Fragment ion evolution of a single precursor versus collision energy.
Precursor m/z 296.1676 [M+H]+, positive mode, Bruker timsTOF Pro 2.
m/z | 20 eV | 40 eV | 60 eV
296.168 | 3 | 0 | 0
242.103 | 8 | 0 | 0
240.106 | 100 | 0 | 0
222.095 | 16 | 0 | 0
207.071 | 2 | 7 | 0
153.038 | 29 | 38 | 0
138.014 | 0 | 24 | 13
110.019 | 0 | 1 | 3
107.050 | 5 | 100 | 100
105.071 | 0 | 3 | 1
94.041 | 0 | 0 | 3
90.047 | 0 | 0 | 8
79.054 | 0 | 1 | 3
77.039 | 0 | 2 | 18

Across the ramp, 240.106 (C12H18NO2S+) is the base peak at the low end and 107.050 (C7H7O+) at the high end.
Interpreted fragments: 240.106 C12H18NO2S+; 222.095 C12H16NOS+; 153.038 C8H9OS+; 138.014 C7H6OS+; 107.050 C7H7O+; 77.039 C6H5+
Elemental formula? C16H25NO2S
Structure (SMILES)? c1cc(CNC2CC(C)(C)OC2(C)C)ccc1S(C)=O
